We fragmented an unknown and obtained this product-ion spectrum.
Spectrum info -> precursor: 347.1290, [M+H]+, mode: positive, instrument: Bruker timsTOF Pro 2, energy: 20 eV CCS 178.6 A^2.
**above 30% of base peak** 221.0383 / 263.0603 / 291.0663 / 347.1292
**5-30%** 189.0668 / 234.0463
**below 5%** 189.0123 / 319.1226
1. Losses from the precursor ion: C4H8 (butene) to 291.0663
2. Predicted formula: C15H18N6O2S
3. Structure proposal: COC(=O)c1cccn2cc(CSc3nnnn3C(C)(C)C)nc12
